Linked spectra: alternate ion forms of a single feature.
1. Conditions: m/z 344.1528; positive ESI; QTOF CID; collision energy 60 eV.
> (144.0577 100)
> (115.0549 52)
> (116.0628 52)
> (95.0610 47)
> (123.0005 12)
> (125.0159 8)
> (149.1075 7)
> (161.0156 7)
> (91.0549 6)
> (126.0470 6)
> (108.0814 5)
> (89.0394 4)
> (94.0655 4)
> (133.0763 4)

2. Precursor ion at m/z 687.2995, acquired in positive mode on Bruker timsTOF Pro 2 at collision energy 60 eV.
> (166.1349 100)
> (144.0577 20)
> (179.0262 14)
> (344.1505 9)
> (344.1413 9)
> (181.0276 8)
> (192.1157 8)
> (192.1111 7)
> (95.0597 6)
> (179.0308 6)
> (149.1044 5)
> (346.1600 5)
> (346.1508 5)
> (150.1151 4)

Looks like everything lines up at 343.1455 from 344.1528 as [M+H]+; 343.1461 from 687.2995 as [2M+H]+ neutral.
formula: C19H22ClN3O
fragments: from the [2M+H]+ precursor, 179.0262 C10H8ClO+; 166.1349 C9H16N3+; 150.1151 C9H14N2+; 95.0597 C5H7N2+
smiles: Cn1cc(CC2CCN(C(=O)C3CC3c3cccc(Cl)c3)C2)cn1
